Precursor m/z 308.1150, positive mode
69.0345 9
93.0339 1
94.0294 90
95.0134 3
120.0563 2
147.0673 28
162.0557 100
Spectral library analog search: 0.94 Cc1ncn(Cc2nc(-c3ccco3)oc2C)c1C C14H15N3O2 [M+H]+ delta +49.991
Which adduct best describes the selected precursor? [M+H]+
Possible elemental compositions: C8H15ClFN9O (+1.7 ppm), C16H13N5O2 (+2.6 ppm), C10H21ClF3N3S (-6.4 ppm), C11H13F4N5O (+6.8 ppm), C14H23Cl2NO2 (-9.3 ppm); 39 CHNOPSFCl formulas within 10 ppm
Identify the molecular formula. C16H13N5O2
Can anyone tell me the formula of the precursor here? C16H14N5O2+
Label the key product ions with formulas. 162.0557 C9H8NO2+, 147.0673 C7H7N4+, 94.0294 C5H4NO+, 69.0345 C4H5O+
Which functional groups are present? furan; imidazole
Top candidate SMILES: Cc1oc(-c2ccco2)nc1Cn1ccnc1-c1cnccn1
Q: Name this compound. 2-(1-{[2-(furan-2-yl)-5-methyl-1,3-oxazol-4-yl]methyl}-1H-imidazol-2-yl)pyrazine
Instrument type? Bruker timsTOF Pro 2
CE: 40 eV
Collision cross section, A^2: 170.6
